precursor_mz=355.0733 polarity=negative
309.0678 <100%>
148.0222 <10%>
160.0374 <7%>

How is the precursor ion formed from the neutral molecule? [M+HCOO]-. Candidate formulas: C15H13F3N2S (-0.2 ppm), C12H20ClO5P (+4.5 ppm), C12H14N4O4S (+4.9 ppm); 34 CHNOPSFCl formulas within 5 ppm. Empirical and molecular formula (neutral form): C15H13F3N2S. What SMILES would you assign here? FC(F)(F)c1cccc(NC(=S)NCc2ccccc2)c1. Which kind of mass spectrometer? Orbitrap ID-X. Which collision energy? NCE 15.
